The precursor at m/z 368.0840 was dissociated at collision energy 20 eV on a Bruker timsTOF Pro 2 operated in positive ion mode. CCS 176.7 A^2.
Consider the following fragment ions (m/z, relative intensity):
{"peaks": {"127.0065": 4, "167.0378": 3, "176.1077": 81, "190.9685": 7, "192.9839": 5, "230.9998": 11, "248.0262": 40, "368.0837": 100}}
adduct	[M+H]+
neutral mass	367.0757
candidate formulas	C8H20Cl2FN7O2S (+1.9 ppm), C16H18ClN3O3S (+2.7 ppm), C22H13N3OS (-3.3 ppm); 138 CHNOPSFCl formulas within 10 ppm
formula	C16H18ClN3O3S
precursor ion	C16H19ClN3O3S+
smiles	CC1CN(S(=O)(=O)c2cc(Cl)cnc2N)C(c2ccccc2)CO1
